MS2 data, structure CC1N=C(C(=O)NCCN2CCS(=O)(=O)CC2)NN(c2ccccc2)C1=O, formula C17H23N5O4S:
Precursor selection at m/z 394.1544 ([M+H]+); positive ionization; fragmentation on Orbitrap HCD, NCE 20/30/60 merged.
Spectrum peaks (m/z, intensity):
394.1542	41	C17H24N5O4S+
259.1189	100	C13H15N4O2+
231.1240	12	C12H15N4O+
189.0655	8
170.0709	9
162.0580	8	C6H12NO2S+
160.0865	11	C9H10N3+
140.0815	13	C6H10N3O+
123.0548	23	C6H7N2O+
118.0647	36	C8H8N+
92.0490	8	C6H6N+
91.0538	13
